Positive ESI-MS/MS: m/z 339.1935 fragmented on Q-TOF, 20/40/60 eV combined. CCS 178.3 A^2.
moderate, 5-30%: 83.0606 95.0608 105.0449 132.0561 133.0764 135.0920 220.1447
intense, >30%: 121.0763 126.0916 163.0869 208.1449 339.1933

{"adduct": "[M+H]+", "formula": "C18H22N6O", "smiles": "CCN1C(=O)CCC(CNc2cccnc2C#N)C1c1nccn1C"}
